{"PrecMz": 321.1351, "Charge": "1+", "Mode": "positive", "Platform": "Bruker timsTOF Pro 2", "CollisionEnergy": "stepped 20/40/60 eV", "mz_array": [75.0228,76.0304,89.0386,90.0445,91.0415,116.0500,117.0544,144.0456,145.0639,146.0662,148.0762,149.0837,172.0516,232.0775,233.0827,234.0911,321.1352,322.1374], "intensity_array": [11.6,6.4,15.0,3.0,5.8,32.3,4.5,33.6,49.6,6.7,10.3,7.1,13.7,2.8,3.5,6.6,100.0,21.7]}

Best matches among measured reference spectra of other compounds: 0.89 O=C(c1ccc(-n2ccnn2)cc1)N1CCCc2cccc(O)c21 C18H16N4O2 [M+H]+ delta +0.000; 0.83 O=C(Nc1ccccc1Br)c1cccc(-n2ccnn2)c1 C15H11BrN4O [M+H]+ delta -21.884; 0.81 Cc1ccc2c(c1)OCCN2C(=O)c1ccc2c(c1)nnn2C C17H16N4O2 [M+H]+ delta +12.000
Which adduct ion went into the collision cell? [M+H]+
What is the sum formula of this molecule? C18H16N4O2
Key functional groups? amide; phenol; benzene ring
Assigned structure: O=C(c1cccc(-n2ccnn2)c1)N1CCCc2cccc(O)c21
Name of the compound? 1-[3-(1H-1,2,3-triazol-1-yl)benzoyl]-1,2,3,4-tetrahydroquinolin-8-ol
